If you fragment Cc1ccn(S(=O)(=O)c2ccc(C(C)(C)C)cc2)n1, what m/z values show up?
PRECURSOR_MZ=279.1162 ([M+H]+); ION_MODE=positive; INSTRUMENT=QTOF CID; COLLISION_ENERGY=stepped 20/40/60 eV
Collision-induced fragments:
- Strong [30-100%]: 91.054,105.070,133.102 [C10H13+],197.064 [C10H13O2S+]
- Medium [5-30%]: 77.039 [C6H5+],79.054 [C6H7+],103.054,115.055 [C9H7+],117.070 [C9H9+],118.077 [C9H10+],161.108,279.116 [C14H19N2O2S+]
Ion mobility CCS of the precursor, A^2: 166.0
